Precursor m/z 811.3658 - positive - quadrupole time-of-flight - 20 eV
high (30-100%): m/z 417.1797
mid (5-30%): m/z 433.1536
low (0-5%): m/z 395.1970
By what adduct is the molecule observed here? [2M+Na]+. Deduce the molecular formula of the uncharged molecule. C23H26N2O4.
